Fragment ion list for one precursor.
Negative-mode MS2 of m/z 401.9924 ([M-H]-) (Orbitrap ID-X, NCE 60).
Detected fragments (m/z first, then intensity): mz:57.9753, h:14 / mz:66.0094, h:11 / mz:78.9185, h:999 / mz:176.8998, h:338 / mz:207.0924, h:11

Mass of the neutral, [M-H]- basis: 401.9924 + 1.0073 = 402.9997 Da
Elemental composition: C17H14BrN3O2S, +1.7 ppm, RDBE 12.
Working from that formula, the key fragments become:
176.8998 C2BrN3S-, loss of C15H13O2
78.9185 Br-, loss of C17H13N3O2S; bromide
Pretty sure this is Lesinurad, C17H14BrN3O2S, SMILES C1CC1c1ccc(-n2c(Br)nnc2SCC(=O)O)c2ccccc12.
